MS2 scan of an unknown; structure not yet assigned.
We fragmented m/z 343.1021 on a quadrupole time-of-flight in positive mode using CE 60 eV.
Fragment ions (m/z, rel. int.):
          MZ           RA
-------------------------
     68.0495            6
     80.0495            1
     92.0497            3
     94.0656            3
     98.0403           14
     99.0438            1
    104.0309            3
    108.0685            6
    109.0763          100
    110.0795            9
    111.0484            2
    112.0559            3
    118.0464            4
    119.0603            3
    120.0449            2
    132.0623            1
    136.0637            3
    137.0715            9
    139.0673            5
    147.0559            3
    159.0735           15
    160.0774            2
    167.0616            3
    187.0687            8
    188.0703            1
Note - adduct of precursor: [M+H]+
Deduce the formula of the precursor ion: C14H14F3N4O3+
Elemental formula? C14H13F3N4O3
Moieties: amide; nitro; benzene ring; pyrazole; aryl fluoride
Inferred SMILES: c1cc(F)cc([N+](=O)[O-])c1NC(=O)Cc1c(C)nn(C(F)F)c1C
Chemical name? 2-[1-(difluoromethyl)-3,5-dimethyl-1H-pyrazol-4-yl]-N-(4-fluoro-2-nitrophenyl)acetamide
